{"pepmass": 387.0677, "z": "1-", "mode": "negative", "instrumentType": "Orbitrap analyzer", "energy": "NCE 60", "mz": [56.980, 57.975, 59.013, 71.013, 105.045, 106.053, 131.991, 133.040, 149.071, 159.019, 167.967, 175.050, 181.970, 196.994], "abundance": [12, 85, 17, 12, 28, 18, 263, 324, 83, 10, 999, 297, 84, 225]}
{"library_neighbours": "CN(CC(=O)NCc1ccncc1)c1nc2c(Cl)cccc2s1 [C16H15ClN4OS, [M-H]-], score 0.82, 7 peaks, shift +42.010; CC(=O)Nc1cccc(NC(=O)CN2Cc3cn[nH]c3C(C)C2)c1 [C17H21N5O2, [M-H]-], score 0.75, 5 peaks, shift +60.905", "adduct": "[M-H]-", "formula": "C18H17ClN4O2S", "rdbe": "12", "smiles": "CC(=O)Nc1ccc(NC(=O)CN(C)c2nc3c(Cl)cccc3s2)cc1"}
